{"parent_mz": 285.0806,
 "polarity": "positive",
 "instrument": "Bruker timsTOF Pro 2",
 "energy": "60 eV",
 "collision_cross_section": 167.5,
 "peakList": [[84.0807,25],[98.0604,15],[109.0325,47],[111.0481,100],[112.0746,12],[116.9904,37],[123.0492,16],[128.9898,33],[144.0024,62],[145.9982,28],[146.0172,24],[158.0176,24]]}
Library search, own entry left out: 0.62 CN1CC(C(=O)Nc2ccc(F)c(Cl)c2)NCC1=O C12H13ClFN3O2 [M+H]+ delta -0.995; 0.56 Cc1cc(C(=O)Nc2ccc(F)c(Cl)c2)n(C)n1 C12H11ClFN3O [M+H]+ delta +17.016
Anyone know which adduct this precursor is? [M+H]+
Based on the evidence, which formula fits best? C13H14ClFN2O2
Are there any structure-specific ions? 84.0807 = tetrahydropyridinium (piperidine type)
Which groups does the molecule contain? amide; lactam; benzene ring; aryl fluoride; aryl chloride
In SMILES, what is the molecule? CN1CC(C(=O)Nc2ccc(F)c(Cl)c2)CCC1=O
